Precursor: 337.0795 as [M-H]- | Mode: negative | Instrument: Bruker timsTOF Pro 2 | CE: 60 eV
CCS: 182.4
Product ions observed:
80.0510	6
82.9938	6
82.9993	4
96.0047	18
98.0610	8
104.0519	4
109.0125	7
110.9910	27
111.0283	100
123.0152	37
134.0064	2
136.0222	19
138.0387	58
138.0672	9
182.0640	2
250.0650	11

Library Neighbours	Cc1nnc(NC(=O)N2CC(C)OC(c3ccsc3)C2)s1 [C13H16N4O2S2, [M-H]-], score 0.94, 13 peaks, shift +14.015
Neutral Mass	338.0871
Candidate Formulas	C19H12F2N2O2 (+0.3 ppm), C14H18N4O2S2 (-1.0 ppm), C9H10F4N8O2 (+1.5 ppm); 100 CHNOPSFCl formulas within 10 ppm
Formula	C14H18N4O2S2
Fragments	138.0387 C7H8NS-; 123.0152 C6H5NS-; 111.0283 C6H7S-
Smiles	CCc1nnc(NC(=O)N2CC(C)OC(c3ccsc3)C2)s1
